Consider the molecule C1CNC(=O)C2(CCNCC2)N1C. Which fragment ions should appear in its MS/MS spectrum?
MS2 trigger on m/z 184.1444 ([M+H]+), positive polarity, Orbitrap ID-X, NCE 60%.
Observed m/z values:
58.0649,100(C3H8N+) 98.0597,56(C5H8NO+) 124.0754,46(C7H10NO+) 82.0648,35(C5H8N+) 55.0540,31(C4H7+) 44.0493,23(C2H6N+) 83.0488,23(C5H7O+) 110.0597,14(C6H8NO+) 96.0804,13(C6H10N+) 56.0493,11(C3H6N+) 80.0492,10(C5H6N+) 70.0648,9(C4H8N+) 94.0648,8(C6H8N+) 53.0384,8(C4H5+) 72.0441,8(C3H6NO+) 79.0539,7(C6H7+)
